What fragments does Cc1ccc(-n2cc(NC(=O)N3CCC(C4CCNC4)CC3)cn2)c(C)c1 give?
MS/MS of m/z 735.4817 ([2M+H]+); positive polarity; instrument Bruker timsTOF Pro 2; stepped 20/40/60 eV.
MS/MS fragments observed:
over 30%: 155.1551 [C9H19N2+] 214.0982 [C12H12N3O+] 368.2455 [C21H30N5O+]
5 to 30%: 181.1350 [C10H17N2O+]
up to 5%: 138.1297
